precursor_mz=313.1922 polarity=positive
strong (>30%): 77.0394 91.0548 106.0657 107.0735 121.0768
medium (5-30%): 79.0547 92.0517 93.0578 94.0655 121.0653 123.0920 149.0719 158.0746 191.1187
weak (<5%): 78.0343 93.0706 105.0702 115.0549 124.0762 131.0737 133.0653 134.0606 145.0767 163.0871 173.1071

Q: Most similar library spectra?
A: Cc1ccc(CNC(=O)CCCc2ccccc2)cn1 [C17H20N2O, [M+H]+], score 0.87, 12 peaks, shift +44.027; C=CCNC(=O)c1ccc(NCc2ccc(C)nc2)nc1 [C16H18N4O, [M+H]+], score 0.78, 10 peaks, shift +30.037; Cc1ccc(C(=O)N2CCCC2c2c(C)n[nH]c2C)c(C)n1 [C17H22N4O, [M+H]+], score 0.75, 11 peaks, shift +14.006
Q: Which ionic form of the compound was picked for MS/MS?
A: [M+H]+
Q: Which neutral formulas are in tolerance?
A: C11H26ClFN6O (+2.7 ppm), C19H24N2O2 (+3.7 ppm), C14H22F2N6 (-7.9 ppm), C24H24 (-9.2 ppm); 25 CHNOPSFCl formulas within 10 ppm
Q: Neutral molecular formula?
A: C19H24N2O2
Q: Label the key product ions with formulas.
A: 121.0768 C7H9N2+; 107.0735 C7H9N+; 106.0657 C7H8N+
Q: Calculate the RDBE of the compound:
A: 9
Q: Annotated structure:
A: COc1ccccc1CC(C)CC(=O)NCc1ccc(C)nc1
Q: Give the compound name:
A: 4-(2-methoxyphenyl)-3-methyl-N-[(6-methylpyridin-3-yl)methyl]butanamide
Q: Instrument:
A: Bruker timsTOF Pro 2
Q: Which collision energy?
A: 60 eV
Q: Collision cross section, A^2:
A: 171.0
